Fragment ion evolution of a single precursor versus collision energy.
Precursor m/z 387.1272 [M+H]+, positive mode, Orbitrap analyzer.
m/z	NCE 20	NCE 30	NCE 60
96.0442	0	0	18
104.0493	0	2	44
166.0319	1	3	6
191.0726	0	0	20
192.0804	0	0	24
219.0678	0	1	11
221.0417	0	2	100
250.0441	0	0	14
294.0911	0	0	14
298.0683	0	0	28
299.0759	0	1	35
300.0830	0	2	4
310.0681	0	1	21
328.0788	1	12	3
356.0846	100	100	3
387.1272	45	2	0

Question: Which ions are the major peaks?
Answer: 356.0846 C21H14N3OS+, 250.0441 C14H8N3S+, 104.0493 C7H6N+
Question: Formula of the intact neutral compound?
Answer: C22H18N4OS
Question: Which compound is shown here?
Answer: Axitinib
Question: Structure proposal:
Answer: CNC(=O)c1ccccc1Sc1ccc2c(C=Cc3ccccn3)n[nH]c2c1
